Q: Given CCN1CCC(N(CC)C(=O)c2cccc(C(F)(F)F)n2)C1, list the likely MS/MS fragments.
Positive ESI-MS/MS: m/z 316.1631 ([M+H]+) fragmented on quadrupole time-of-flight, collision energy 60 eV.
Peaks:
dominant (over 30%):
70.066; 98.097; 146.022
intermediate (5 to 30%):
68.050; 96.082; 111.092; 126.016; 144.026; 153.026; 156.026; 160.038; 173.033
Collision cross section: 170.4
